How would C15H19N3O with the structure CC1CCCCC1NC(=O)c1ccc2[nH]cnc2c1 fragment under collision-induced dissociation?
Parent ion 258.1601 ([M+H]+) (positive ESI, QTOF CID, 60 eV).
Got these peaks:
+++ [30-100%]: 119.0609 / 117.0452 / 92.0498
++ [5-30%]: 162.0668 / 145.0402 / 144.0562 / 90.0342
